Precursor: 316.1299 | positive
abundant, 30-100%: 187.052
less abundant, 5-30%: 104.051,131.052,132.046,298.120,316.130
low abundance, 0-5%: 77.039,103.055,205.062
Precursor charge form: [M+H]+
What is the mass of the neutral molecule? 315.1219
So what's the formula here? C16H17N3O4
Main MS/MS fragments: 298.120 C16H16N3O3+, 205.062 C10H9N2O3+, 187.052 C10H7N2O2+, 104.051 C7H6N+
Neutral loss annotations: H2O (water) to 298.120
Enter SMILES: O=C(NC1CCC(C(=O)O)C1)c1cc(-c2ccccc2O)[nH]n1
MS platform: Bruker timsTOF Pro 2
Energy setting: stepped 20/40/60 eV
Collision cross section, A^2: 174.6
